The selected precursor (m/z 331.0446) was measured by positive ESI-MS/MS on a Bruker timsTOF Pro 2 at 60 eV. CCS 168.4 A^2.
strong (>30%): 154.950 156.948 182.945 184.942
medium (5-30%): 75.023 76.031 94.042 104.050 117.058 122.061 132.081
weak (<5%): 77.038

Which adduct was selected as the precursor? [M+H]+. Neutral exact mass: 330.0368. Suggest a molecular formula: C16H15BrN2O. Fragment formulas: 182.945 C7H4BrO+, 154.950 C6H4Br+, 132.081 C9H10N+, 122.061 C7H8NO+, 117.058 C8H7N+, 104.050 C7H6N+, 76.031 C6H4+, 75.023 C6H3+. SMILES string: O=C(Nc1ccc2c(c1)NCCC2)c1ccccc1Br.
